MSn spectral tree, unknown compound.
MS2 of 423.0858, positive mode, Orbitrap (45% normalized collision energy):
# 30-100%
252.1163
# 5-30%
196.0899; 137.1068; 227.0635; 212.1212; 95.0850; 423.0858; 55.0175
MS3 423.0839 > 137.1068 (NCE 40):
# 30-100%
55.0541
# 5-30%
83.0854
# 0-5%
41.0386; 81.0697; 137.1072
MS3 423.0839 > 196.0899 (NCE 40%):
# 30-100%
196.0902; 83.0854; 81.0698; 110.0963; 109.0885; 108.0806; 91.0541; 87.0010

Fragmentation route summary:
C18H24BrN4OS+ -(C9H10BrNO)-> C9H14N3S+
Question: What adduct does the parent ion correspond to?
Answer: [M+H]+
Question: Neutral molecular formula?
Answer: C18H23BrN4OS
Question: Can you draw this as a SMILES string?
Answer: CCn1c(SCC(=O)Nc2ccc(Br)cc2)nnc1C1CCCCC1
